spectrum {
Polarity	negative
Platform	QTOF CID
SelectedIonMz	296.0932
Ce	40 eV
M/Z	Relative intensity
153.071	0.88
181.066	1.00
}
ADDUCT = [M-H]-
CANDIDATE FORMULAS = C17H15NO4 (+1.2 ppm), C10H20FN3O2S2 (+8.0 ppm), C17H16ClN3 (-9.4 ppm); 38 CHNOPSFCl formulas within 10 ppm
FORMULA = C17H15NO4
PRECURSOR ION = C17H14NO4-
FRAGMENTS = 181.066 C13H9O-, 153.071 C12H9-
RDBE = 11
SMILES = Cc1c(C(=O)NCCC(=O)O)oc2c1ccc1ccccc12
